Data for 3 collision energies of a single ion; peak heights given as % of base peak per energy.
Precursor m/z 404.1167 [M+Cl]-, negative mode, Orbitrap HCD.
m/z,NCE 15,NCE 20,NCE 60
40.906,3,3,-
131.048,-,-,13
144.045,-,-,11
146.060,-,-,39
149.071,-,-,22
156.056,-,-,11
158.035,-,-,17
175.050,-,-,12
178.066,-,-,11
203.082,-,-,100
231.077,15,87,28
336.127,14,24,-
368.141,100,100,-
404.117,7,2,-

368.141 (C20H19FN3O3-) dominates at low energy and 203.082 (C11H11N2O2-) at high energy.
FRAGMENTS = 368.141 C20H19FN3O3-, 231.077 C12H11N2O3-, 203.082 C11H11N2O2-, 175.050 C9H7N2O2-, 149.071 C8H9N2O-, 146.060 C9H8NO-, 144.045 C9H6NO-
FORMULA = C20H20FN3O3
SMILES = N1(c2ccc(F)c(C)c2)CC(C(=O)Nc2cccc(C(=O)NC)c2)CC1=O
